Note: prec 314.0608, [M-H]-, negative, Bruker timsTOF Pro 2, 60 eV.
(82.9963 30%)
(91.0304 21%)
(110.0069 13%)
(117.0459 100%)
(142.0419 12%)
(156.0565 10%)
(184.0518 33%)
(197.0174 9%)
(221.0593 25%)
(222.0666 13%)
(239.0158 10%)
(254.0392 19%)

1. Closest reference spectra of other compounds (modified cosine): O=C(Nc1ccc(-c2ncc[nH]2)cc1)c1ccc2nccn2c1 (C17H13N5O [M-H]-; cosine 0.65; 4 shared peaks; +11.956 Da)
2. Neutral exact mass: 315.0678
3. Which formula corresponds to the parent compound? C15H13N3O3S
4. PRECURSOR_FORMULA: C15H12N3O3S-
5. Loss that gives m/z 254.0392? C2H4O2
6. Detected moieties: ester; amide; methoxy; pyridine; thiophene; imidazole
7. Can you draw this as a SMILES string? c1(C(=O)Nc2cc(C)c(C(=O)OC)s2)ccc2nccn2c1
